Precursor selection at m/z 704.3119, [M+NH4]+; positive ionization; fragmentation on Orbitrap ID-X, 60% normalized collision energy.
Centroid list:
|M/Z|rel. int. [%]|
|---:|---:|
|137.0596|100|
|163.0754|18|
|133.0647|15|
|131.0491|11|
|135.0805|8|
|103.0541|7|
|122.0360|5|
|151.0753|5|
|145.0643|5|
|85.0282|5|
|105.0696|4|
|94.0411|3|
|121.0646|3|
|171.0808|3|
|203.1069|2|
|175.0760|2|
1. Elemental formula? C32H46O16
2. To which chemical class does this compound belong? Lignan glycosides
3. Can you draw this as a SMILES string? COc1cc(CC(COC2OC(CO)C(O)C(O)C2O)C(COC2OC(CO)C(O)C(O)C2O)Cc2ccc(O)c(OC)c2)ccc1O
4. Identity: Secoisolariciresinol diglucoside
